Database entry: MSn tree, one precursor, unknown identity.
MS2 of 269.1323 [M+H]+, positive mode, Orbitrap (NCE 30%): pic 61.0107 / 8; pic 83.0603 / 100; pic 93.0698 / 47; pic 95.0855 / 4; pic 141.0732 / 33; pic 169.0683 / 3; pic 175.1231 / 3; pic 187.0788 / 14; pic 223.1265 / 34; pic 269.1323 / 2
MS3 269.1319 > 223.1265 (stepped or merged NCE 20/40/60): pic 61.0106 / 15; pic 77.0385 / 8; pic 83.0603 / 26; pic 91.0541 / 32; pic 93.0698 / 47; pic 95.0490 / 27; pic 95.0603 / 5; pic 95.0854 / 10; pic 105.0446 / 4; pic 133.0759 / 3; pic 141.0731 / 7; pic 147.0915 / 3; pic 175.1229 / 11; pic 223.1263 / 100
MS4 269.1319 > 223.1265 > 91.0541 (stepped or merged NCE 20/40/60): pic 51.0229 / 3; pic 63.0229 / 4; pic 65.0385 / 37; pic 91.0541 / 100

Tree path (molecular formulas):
C13H21N2O2S+ -(CH2O2)-> C12H19N2S+ -(C5H12N2S)-> C7H7+
Question: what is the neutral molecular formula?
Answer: C13H20N2O2S
Question: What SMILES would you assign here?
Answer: CSCC1CCC(C(=O)O)(n2cc(C)cn2)CC1
